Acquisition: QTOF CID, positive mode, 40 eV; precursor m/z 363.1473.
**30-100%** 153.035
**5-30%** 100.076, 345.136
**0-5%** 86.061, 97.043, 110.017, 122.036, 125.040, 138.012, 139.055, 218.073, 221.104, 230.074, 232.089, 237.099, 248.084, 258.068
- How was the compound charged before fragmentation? [M+H]+
- State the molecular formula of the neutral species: C17H19FN4O4
- Which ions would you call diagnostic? 100.076 = methylene-morpholinium
- What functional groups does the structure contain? amide, methoxy, benzene ring, morpholine, pyrazole, aryl fluoride
- Canonical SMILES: COc1cccc(F)c1C(=O)Nc1ccn(CC(=O)N2CCOCC2)n1
